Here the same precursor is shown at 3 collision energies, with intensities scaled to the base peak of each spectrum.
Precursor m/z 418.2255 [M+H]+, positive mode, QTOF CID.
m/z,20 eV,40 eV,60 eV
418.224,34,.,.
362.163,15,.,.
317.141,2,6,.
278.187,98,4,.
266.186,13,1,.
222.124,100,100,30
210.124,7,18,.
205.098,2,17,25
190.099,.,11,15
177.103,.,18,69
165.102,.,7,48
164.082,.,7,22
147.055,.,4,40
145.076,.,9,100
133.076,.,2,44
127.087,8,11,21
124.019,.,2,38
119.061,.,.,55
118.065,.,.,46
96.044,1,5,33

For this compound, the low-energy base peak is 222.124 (C11H16N3O2+) and the high-energy base peak is 145.076 (C9H9N2+).
Question: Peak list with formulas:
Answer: 362.163 C17H21FN5O3+, 278.187 C15H24N3O2+, 266.186 C14H24N3O2+, 222.124 C11H16N3O2+, 210.124 C10H16N3O2+, 205.098 C11H13N2O2+, 177.103 C10H13N2O+, 165.102 C9H13N2O+
Question: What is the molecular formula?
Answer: C21H28FN5O3
Question: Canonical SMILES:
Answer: COCCn1cc(C2C(CNC(=O)c3ccncc3F)CC(=O)N2C(C)(C)C)cn1
